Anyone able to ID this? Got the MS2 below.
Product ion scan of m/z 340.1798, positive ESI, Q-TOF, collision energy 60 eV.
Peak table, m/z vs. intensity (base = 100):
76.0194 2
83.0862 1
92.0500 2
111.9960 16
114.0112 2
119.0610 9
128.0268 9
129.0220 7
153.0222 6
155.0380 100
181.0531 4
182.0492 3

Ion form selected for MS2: [M+H]+
Determine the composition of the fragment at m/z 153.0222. C7H6ClN2+
Provide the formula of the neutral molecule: C17H26ClN3O2
Structure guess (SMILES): CC(C)(C)CC(O)CC(=O)N1CCN(c2ncccc2Cl)CC1
